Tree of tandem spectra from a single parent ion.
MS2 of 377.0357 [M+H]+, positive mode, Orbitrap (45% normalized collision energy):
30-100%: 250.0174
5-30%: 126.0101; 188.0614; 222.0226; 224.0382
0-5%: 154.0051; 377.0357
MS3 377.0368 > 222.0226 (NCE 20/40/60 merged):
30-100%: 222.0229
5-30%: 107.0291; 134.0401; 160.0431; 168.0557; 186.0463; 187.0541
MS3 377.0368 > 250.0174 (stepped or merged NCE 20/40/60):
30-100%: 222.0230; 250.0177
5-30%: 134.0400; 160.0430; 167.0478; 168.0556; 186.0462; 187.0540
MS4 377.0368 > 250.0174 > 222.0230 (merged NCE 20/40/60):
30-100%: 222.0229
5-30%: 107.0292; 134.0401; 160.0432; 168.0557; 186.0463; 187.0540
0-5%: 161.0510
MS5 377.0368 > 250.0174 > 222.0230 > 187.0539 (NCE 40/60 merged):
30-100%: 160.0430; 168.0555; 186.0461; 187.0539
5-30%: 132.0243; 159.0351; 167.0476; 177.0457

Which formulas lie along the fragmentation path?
C17H12Cl2FN4O+ -(C7H6ClNO)-> C10H6ClFN3+
C17H12Cl2FN4O+ -(C6H6ClN)-> C11H6ClFN3O+ -(CO)-> C10H6ClFN3+ -(Cl)-> C10H6FN3+
1. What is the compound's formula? C17H11Cl2FN4O
2. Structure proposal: O=C(Nc1ccccc1Cl)c1ccc(Nc2nc(Cl)ncc2F)cc1
